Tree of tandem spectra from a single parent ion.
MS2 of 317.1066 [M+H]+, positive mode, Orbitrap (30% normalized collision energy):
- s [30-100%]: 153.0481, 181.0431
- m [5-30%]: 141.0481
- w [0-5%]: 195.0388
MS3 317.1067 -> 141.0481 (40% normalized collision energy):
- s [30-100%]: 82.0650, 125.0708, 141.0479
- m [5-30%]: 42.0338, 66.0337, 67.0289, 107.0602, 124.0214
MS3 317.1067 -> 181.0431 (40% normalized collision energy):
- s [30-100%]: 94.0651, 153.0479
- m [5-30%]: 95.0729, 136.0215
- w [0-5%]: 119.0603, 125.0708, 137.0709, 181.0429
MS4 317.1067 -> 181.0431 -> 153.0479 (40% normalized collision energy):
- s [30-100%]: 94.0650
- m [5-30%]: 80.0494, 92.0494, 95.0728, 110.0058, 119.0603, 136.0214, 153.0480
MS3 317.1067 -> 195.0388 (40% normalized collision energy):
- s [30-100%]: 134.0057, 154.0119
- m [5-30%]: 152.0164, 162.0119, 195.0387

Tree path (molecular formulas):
C15H17N4O2S+ -(C9H8N2O2)-> C6H9N2S+
C15H17N4O2S+ -(C7H8N2O)-> C8H9N2OS+ -(CO)-> C7H9N2S+
formula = C15H16N4O2S
smiles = Cc1cc(C)nc(SCC(=O)NN=Cc2cccc(O)c2)n1
